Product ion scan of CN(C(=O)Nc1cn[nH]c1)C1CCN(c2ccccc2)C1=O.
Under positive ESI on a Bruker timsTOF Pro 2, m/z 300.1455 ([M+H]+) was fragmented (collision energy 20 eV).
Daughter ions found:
98.0605 <0.03>; 106.0665 <0.08>; 150.0670 <0.12>; 179.0573 <0.46>; 189.1035 <0.04>; 191.1187 <0.54>; 207.0884 <1.00>; 300.1461 <0.70>
